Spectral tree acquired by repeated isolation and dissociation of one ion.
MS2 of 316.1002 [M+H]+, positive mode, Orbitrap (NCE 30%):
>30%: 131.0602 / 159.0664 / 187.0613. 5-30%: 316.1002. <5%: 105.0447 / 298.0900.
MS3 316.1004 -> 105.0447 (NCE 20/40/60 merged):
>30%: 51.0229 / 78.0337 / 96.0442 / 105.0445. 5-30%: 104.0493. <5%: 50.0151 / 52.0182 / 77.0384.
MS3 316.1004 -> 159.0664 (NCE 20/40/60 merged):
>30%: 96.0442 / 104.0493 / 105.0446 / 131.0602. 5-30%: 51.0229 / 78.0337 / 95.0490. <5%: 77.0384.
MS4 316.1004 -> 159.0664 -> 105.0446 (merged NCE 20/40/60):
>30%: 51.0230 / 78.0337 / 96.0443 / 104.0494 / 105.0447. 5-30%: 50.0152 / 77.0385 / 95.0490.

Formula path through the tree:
C15H12F2N5O+ -(C7H5F2NO)-> C8H7N4+ -(C2H2N2)-> C6H5N2+
{"formula": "C15H11F2N5O", "smiles": "C(=O)(Cc1nc(-c2ccccn2)n[nH]1)Nc1cc(F)ccc1F", "name": "N-(2,5-DIFLUOROPHENYL)-2-[3-(PYRIDIN-2-YL)-1H-1,2,4-TRIAZOL-5-YL]ACETAMIDE"}
